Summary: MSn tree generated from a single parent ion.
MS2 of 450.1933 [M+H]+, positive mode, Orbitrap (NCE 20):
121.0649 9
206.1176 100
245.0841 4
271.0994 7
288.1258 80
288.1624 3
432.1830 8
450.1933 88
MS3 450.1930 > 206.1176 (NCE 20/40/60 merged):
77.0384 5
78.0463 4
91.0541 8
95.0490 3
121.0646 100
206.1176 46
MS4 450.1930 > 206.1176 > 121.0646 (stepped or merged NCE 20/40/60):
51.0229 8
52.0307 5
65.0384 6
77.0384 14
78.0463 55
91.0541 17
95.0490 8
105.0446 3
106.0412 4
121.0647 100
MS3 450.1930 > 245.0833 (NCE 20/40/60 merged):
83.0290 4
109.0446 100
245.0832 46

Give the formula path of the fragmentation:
C24H25FN5O3+ -(C12H9FN4O)-> C12H16NO2+ -(C4H7NO)-> C8H9O+
C24H25FN5O3+ -(C12H15NO2)-> C12H10FN4O+
Neutral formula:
C24H24FN5O3
Output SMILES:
COc1ccc(CCC(=O)NCCn2ncc3c(=O)n(Cc4ccccc4F)cnc32)cc1
